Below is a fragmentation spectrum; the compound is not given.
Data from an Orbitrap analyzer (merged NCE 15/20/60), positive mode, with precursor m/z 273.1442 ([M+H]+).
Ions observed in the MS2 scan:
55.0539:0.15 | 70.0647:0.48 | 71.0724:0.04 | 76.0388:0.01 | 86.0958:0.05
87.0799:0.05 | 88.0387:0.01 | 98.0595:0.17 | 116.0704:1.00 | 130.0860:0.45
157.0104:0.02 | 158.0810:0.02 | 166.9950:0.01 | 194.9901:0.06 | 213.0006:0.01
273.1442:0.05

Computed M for [M+H]+: 273.1442 - 1.0073 = 272.1369
Even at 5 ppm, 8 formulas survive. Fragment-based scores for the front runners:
C10H22F2N2O2S -0.3 ppm, 82%
C12H20N2O5 -1.1 ppm, 82%
C8H16F4N6 -1.2 ppm, 24%
C13H21FN2OS +3.9 ppm, 24%
C13H24N2S2 -4.3 ppm, 24%
Candidate C12H20N2O5 preferred (-1.1 ppm, RDBE 4); candidates such as C10H22F2N2O2S achieve the same coverage only with more heteroatom kinds.
Peak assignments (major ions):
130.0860 C6H12NO2+, loss of C6H9NO3
116.0704 C5H10NO2+, loss of C7H11NO3
98.0595 C5H8NO+, loss of C7H13NO4
70.0647 C4H8N+, loss of C8H13NO5; pyrrolinium (proline/pyrrolidine immonium)
55.0539 C4H7+, loss of C8H14N2O5
Matched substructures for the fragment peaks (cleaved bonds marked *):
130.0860 *C(NC(=O)OC)C(C)C
116.0704 *N1CCCC1C(=O)O
55.0539 *C(*)C(C)C
In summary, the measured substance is O=C(C(NC(=O)OC)C(C)C)N1CCCC1C(=O)O, of composition C12H20N2O5.
